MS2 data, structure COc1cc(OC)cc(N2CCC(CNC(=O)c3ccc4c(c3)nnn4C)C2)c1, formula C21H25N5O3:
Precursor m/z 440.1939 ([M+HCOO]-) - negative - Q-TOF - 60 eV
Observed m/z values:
+++, above 30% of base peak: [132.0566 [C7H6N3-], 145.0405 [C8H5N2O-], 89.0275 [C6H3N-], 117.0206, 175.0645 [C8H7N4O-], 90.0352 [C6H4N-]]
++, 5-30%: [190.0859 [C11H12NO2-], 104.0509 [C7H6N-], 150.0566 [C8H8NO2-], 205.0992 [C11H13N2O2-], 174.0550, 185.0718, 147.0544, 152.0714 [C8H10NO2-], 173.0731]
+, below 5%: [144.0460 [C9H6NO-], 176.0790, 105.0226, 108.0469 [C6H6NO-], 94.0288]
Ion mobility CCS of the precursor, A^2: 211.8
